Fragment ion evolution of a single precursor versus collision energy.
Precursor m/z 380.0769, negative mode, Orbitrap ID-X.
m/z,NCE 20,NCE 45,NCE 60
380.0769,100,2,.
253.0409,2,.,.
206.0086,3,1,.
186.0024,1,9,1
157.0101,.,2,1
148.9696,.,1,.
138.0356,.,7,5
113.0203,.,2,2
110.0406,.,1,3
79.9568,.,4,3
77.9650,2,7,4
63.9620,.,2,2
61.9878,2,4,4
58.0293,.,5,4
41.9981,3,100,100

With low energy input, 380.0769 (C18H16F2NO4S-) is the prominent product ion; with high energy input, 41.9981 (CNO-) is.
Q: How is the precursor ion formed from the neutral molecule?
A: [M-H]-
Q: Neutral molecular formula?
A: C18H17F2NO4S
Q: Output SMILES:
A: O=C(CC1OCCc2ccccc21)NS(=O)(=O)Cc1cccc(F)c1F
